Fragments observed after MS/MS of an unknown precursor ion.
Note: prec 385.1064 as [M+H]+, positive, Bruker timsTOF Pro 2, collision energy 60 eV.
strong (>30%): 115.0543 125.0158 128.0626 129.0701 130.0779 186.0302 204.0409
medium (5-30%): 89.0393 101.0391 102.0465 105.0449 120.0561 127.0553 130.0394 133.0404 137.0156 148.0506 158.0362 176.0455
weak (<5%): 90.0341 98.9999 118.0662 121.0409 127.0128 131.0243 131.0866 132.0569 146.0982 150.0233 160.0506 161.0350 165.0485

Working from [M+H]+: M = 385.1064 - 1.0073 = 384.0991 Da.
Mass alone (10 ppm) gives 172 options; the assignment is C19H17ClN4O3, error +0.5 ppm, RDBE 13.
What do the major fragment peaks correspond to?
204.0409 C9H6N3O3+, loss of C10H12ClN
186.0302 C9H4N3O2+, loss of C10H14ClNO
130.0779 C10H10+, loss of C9H8ClN4O3
129.0701 C10H9+, loss of C9H9ClN4O3
128.0626 C10H8+, loss of C9H10ClN4O3
125.0158 C7H6Cl+, loss of C12H12N4O3; chlorobenzyl
115.0543 C9H7+, loss of C10H11ClN4O3
Spectrum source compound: Cc1cc(C(=O)NCC2(c3ccccc3Cl)CC2)nc2nc(O)[nH]c(=O)c12, C19H17ClN4O3.
